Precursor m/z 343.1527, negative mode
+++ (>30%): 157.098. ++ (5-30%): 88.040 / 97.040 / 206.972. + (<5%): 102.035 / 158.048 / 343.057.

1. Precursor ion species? [M-H]-
2. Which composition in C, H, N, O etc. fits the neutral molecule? C16H20N6O3
3. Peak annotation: 157.098 C7H13N2O2-; 88.040 C3H6NO2-
4. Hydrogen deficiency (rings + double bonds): 10
5. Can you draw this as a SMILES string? n1nc(-c2ccccc2)n(CC(=O)N2CCN(C(=O)COC)CC2)n1
6. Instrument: Orbitrap ID-X
7. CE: NCE 20
